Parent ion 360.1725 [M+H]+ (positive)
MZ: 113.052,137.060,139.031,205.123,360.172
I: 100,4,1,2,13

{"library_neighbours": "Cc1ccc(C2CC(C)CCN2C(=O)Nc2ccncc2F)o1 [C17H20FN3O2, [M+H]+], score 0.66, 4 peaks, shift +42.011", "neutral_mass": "359.1645", "candidate_formulas": "C19H22FN3O3 (+2.0 ppm), C15H26F4NO2P (+4.2 ppm), C27H21N (-6.1 ppm); 66 CHNOPSFCl formulas within 10 ppm", "formula": "C19H22FN3O3", "fragments": "137.060 C8H9O2+, 113.052 C5H6FN2+", "name": "3-{[2-(cyclopentyloxy)-3-methoxyphenyl]methyl}-1-(3-fluoropyridin-4-yl)urea", "smiles": "COc1cccc(CNC(=O)Nc2ccncc2F)c1OC1CCCC1", "instrument": "Bruker timsTOF Pro 2", "collision_energy": "20 eV", "ccs": "190.6"}
